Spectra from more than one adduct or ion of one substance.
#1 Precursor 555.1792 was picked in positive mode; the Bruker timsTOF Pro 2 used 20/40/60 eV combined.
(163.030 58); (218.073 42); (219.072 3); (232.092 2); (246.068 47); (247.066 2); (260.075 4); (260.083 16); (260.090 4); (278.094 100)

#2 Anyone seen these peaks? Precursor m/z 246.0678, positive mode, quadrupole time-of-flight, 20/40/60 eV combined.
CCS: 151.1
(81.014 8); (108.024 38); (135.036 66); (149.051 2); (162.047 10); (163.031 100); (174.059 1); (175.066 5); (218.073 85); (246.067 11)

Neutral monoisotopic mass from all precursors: 277.0860 from 555.1792 as [2M+H]+, 277.0867 from 246.0678 as [M+H-CH3OH]+.
Q: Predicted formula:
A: C13H12FN3O3
Q: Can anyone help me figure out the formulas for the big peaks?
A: from the [2M+H]+ precursor, 278.094 C13H13FN3O3+; 260.083 C13H11FN3O2+; 218.073 C11H9FN3O+; 163.030 C8H4FN2O+
Q: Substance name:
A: methyl 1-(6-fluoro-1H-1,3-benzodiazole-4-amido)cyclopropane-1-carboxylate
Q: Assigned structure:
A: COC(=O)C1(NC(=O)c2cc(F)cc3[nH]cnc23)CC1
